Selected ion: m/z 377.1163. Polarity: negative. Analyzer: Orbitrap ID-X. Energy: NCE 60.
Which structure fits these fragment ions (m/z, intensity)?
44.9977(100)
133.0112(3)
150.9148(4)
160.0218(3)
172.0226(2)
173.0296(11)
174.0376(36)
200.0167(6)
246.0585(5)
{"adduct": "[M+HCOO]-", "fragments": "246.0585 C13H12NO2S-, 200.0167 C11H6NOS-, 174.0376 C10H8NS-, 173.0296 C10H7NS-, 44.9977 CHO2-", "formula": "C17H20N2O3S", "rdbe": "9", "smiles": "CCCNC(=O)Nc1cc(-c2ccccc2)sc1C(=O)OCC"}
